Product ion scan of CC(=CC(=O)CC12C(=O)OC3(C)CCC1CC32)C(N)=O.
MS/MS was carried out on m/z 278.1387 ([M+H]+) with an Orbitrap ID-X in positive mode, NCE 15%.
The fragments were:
# +++, above 30% of base peak
215.107	232.133	243.102	260.128	261.112
# ++, 5-30%
197.096	233.117	278.139
